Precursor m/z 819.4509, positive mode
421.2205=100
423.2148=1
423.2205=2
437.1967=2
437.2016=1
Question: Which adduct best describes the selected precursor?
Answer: [2M+Na]+
Question: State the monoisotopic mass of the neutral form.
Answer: 398.2318
Question: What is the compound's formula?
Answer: C22H30N4O3
Question: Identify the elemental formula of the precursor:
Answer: C44H60N8NaO6+
Question: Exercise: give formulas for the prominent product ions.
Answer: 421.2205 C22H30N4NaO3+
Question: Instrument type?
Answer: Bruker timsTOF Pro 2
Question: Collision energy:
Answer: 40 eV
Question: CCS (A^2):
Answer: 282.5
